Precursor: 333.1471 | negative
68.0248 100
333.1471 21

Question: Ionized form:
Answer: [M-H]-
Question: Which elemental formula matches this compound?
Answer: C18H18N6O
Question: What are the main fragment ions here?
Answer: 68.0248 C2H2N3-
Question: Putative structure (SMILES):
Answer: Cc1ncc(C(=O)Nc2ccc(Cn3cncn3)cc2)c(C2CC2)n1
Question: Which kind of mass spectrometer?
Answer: Orbitrap ID-X
Question: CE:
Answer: NCE 20/30/60 merged
